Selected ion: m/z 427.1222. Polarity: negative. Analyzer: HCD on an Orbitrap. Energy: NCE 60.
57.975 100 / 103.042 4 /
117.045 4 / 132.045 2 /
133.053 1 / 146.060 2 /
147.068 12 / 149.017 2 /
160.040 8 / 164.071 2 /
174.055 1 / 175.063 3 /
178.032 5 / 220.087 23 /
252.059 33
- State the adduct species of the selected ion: [M-H]-
- Which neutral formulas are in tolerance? C16H27ClF2N4OS2 (+2.8 ppm), C24H20N4O2S (-2.9 ppm), C16H21FN6O5S (+3.9 ppm), C11H19F3N10O3S (-4.6 ppm); 118 CHNOPSFCl formulas within 5 ppm
- Suggest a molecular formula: C24H20N4O2S
- Assign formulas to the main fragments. 252.059 C14H10N3S-, 220.087 C14H10N3-, 178.032 C9H8NOS-, 160.040 C9H6NO2-, 103.042 C7H5N-
- Which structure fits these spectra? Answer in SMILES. CC(=O)Nc1ccc(C(=O)CSc2nnc(-c3ccccc3)n2-c2ccccc2)cc1
